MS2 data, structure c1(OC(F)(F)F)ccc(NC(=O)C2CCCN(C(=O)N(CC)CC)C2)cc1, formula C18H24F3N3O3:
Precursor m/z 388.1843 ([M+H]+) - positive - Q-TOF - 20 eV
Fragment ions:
strong (>30%): 211.145 315.096 388.185
medium (5-30%): 74.097 100.076 271.106
weak (<5%): 72.045 287.101
CCS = 193.9
